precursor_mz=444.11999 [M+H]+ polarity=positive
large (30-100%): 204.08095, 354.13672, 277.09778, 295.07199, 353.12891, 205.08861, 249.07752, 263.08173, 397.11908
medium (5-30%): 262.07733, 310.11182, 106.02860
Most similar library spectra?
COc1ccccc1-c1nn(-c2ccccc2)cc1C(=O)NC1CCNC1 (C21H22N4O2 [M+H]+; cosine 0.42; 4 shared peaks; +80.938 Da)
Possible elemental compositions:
C12H28F2N3O6PS2 (+0.4 ppm), C24H17N3O6 (+2.2 ppm), C24H26ClNOS2 (-3.9 ppm); 139 CHNOPSFCl formulas within 5 ppm
Identify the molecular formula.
C24H17N3O6
Product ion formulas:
354.13672 C23H18N2O2+, 353.12891 C23H17N2O2+, 295.07199 C16H11N2O4+, 277.09778 C17H13N2O2+, 263.08173 C16H11N2O2+
What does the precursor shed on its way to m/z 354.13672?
CNO4
Substructure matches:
carboxylic acid; methoxy; nitro; benzene ring; pyrimidine
Q: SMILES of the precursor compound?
COc1ccc2nc(C=Cc3cccc([N+](=O)[O-])c3)n(-c3ccc(C(=O)O)cc3)c(=O)c2c1
Compound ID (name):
QNZ46
Instrument:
Orbitrap ID-X
Energy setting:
NCE 60
